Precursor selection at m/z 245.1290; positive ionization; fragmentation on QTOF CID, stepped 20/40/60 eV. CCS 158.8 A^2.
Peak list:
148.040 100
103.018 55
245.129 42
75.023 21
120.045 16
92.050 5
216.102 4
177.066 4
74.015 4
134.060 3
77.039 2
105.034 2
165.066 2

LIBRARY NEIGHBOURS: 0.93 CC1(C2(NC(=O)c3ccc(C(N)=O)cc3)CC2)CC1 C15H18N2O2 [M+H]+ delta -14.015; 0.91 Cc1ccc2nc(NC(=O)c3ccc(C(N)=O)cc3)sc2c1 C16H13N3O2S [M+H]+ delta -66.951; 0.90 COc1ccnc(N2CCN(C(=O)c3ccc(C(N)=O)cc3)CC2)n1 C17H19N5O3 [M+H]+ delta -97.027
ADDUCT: [M+H]+
FORMULA: C14H16N2O2
FRAGMENTS: 148.040 C8H6NO2+; 120.045 C7H6NO+; 103.018 C7H3O+; 92.050 C6H6N+; 75.023 C6H3+
SMILES: C=C1CCN(C(=O)c2ccc(C(N)=O)cc2)CC1
NAME: 4-(4-methylidenepiperidine-1-carbonyl)benzamide
